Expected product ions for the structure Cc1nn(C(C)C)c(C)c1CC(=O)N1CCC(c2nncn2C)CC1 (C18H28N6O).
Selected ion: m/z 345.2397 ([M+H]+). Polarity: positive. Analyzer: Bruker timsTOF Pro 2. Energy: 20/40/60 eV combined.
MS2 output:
minor [≤ 5 %]: 202.1345 [C12H16N3+], 165.1140 [C8H13N4+], 84.0561 [C3H6N3+], 179.1189 [C10H15N2O+]. intermediate [5–30 %]: 151.1235 [C9H15N2+], 303.1930 [C15H23N6O+], 150.1031 [C8H12N3+], 82.0655 [C5H8N+]. dominant [> 30 %]: 345.2403 [C18H29N6O+], 167.1298 [C8H15N4+], 109.0765 [C6H9N2+].
Ion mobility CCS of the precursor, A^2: 179.3
